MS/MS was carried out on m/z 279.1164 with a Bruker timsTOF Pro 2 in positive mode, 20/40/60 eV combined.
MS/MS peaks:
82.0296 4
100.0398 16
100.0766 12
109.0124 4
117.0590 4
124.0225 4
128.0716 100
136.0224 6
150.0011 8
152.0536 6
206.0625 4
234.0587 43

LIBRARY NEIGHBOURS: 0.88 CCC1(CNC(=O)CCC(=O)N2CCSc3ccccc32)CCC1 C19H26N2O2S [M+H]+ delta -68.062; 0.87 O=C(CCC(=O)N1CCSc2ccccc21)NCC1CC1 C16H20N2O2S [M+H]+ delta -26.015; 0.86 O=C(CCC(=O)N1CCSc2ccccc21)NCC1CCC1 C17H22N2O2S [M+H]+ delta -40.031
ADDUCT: [M+H]+
NEUTRAL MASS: 278.1089
CANDIDATE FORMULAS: C14H18N2O2S (+0.8 ppm), C12H23O3PS (-5.1 ppm), C6H17ClF2N6O2 (+7.8 ppm); 28 CHNOPSFCl formulas within 10 ppm
FORMULA: C14H18N2O2S
FRAGMENTS: 234.0587 C12H12NO2S+, 150.0011 C7H4NOS+, 128.0716 C6H10NO2+, 100.0766 C5H10NO+, 100.0398 C4H6NO2+
SMILES: CCNC(=O)CCC(=O)N1CCSc2ccccc21
